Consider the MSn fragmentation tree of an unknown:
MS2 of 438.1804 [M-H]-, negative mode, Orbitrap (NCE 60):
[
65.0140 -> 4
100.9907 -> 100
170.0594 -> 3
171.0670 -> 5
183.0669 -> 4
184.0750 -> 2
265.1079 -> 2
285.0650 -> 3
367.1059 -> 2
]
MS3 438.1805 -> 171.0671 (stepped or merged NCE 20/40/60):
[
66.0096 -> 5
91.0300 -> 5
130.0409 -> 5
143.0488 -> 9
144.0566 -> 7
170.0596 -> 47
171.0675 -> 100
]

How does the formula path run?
C22H25ClN7O- -(C13H18ClN3O)-> C9H7N4-
Question: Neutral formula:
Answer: C22H26ClN7O
Question: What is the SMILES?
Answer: O=C(C1CCCN(c2ccc3[nH]c(C4(n5cc(Cl)cn5)CC4)nc3n2)C1)N1CCCC1
